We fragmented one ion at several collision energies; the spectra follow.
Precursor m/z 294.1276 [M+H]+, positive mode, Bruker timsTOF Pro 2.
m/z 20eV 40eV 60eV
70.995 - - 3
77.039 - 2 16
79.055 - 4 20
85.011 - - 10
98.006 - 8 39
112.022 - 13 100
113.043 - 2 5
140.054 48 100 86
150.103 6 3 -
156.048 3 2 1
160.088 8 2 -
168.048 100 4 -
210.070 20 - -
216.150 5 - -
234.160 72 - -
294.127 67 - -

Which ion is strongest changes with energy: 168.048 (C8H10NOS+) at the low end, 112.022 (C5H6NS+) at the high end.
What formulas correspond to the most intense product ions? 210.070 C9H12N3OS+, 168.048 C8H10NOS+, 140.054 C7H10NS+, 112.022 C5H6NS+, 98.006 C4H4NS+
Suggest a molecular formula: C14H19N3O2S
Structure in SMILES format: CC(C)(C)c1nc(Cn2c3c(sc2=O)CCCC3)no1
